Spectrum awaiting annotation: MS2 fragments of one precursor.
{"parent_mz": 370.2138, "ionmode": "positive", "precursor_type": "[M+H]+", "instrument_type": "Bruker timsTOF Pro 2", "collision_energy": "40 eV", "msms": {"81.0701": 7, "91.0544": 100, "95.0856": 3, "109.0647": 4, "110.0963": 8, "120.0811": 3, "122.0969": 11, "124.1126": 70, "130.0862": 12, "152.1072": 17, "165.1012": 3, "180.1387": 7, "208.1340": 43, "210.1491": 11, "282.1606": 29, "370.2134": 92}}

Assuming [M+H]+, what neutral mass results? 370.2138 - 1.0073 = 369.2065 Da.
Mass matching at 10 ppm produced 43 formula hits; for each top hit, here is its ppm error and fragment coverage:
C19H32NO4P -1.0 ppm, 100%
C14H27N9OS +1.6 ppm, 100%
C21H27N3O3 +3.5 ppm, 100%
Equal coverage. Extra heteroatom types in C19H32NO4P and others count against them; C21H27N3O3 stands (+3.5 ppm, RDBE 10).
Here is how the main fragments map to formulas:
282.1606 C17H20N3O+, loss of C4H8O2
210.1491 C12H20NO2+, loss of C9H8N2O
208.1340 C12H18NO2+, loss of C9H10N2O
152.1072 C9H14NO+, loss of C12H14N2O2
130.0862 C6H12NO2+, loss of C15H16N2O
124.1126 C8H14N+, loss of C13H14N2O3
122.0969 C8H12N+, loss of C13H16N2O3
110.0963 C7H12N+, loss of C14H16N2O3
91.0544 C7H7+, loss of C14H21N3O3; benzyl/tropylium
Compound: OCC1(CN2CC3CCCC3(c3nc(Cc4ccccc4)no3)C2)COC1; Formula: C21H27N3O3
